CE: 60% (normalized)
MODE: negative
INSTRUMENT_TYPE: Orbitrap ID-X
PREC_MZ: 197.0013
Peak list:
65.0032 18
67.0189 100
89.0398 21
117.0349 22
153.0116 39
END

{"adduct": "[M-H]-", "formula": "C9H7ClO3", "smiles": "O=C(O)C1Cc2cc(Cl)ccc2O1"}
